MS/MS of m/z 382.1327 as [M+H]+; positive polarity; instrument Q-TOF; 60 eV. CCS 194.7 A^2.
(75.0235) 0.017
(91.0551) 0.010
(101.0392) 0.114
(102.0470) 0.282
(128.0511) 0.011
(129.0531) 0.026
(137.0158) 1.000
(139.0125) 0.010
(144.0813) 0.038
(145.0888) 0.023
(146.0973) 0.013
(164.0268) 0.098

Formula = C21H20ClN3O2
Precursor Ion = C21H21ClN3O2+
Fragments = 164.0268 C9H7ClN+; 144.0813 C10H10N+; 102.0470 C8H6+; 101.0392 C8H5+
Smiles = NC(=O)C1(c2ccccc2)CCN(Cc2coc(-c3ccc(Cl)cc3)n2)C1
